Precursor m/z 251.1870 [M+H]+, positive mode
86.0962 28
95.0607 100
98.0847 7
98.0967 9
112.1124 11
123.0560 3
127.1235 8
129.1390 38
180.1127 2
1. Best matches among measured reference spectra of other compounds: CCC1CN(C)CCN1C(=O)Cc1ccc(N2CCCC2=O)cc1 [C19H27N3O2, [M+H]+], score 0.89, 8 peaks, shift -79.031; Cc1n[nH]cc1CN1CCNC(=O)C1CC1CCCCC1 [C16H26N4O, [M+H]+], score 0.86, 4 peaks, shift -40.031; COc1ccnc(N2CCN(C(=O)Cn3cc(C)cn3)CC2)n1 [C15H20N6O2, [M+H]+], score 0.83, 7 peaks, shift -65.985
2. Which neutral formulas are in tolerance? C13H22N4O (+1.4 ppm), C10H23FN4O2 (-3.1 ppm), C11H27N2O2P (-5.2 ppm), C12H27ClN2O (-5.9 ppm); 5 CHNOPSFCl formulas within 10 ppm
3. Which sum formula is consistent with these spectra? C13H22N4O
4. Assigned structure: CCC1CN(C)CCN1C(=O)Cc1cnn(C)c1
5. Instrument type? Bruker timsTOF Pro 2
6. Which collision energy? 40 eV
7. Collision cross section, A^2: 153.5
